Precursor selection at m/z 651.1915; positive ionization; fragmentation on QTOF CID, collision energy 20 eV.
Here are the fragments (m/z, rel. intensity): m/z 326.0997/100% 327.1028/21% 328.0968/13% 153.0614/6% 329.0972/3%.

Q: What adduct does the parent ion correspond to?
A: [2M+H]+
Q: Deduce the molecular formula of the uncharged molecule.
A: C14H19N3O2S2
